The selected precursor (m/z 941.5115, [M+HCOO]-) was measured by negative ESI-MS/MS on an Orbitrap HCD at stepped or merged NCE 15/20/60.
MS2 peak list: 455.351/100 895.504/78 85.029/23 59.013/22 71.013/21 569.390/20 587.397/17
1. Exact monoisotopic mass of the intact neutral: 896.5133
2. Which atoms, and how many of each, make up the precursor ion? C48H77O18-
3. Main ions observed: 895.504 C47H75O16-; 455.351 C30H47O3-; 85.029 C4H5O2-; 71.013 C3H3O2-; 59.013 C2H3O2-
4. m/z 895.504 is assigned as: C47H75O16-
5. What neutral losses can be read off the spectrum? CH2O2 (formic acid from the adduct) to 895.504
6. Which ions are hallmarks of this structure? 59.013 = acetate or sugar cross-ring ion
7. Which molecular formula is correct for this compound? C47H76O16
8. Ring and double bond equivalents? 10
9. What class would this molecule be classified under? Triterpenoids
10. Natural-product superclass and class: Terpenoids; Triterpenoids; Oleanane triterpenoids
11. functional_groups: carboxylic acid, alcohol, glycoside
12. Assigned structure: CC1OC(OC2C(OC3CCC4(C)C(CCC5(C)C4CC=C4C6CC(C)(C)CCC6(C(=O)O)CCC45C)C3(C)C)OCC(OC3OC(CO)C(O)C(O)C3O)C2O)C(O)C(O)C1O
13. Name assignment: Hederacolchiside A1
14. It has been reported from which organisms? Serjania salzmanniana, Pulsatilla chinensis
